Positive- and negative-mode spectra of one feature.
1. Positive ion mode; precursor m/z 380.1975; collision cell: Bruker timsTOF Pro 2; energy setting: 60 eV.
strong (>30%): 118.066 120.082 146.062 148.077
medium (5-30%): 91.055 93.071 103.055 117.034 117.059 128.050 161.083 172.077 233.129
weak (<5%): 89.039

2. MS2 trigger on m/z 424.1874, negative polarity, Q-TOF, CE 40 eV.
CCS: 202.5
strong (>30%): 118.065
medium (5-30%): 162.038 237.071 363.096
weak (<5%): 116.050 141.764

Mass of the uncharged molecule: 379.1902 from 380.1975 as [M+H]+, 379.1892 from 424.1874 as [M+HCOO]-.
Formula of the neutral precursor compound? C22H25N3O3. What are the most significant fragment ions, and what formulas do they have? from the [M+H]+ precursor, 233.129 C13H17N2O2+, 148.077 C9H10NO+, 146.062 C9H8NO+, 120.082 C8H10N+, 118.066 C8H8N+. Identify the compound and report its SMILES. Cc1ccc(C(=O)N2CCOCC2)cc1NCC(=O)N1CCc2ccccc21. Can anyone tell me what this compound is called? 1-(2,3-dihydro-1H-indol-1-yl)-2-{[2-methyl-5-(morpholine-4-carbonyl)phenyl]amino}ethan-1-one.
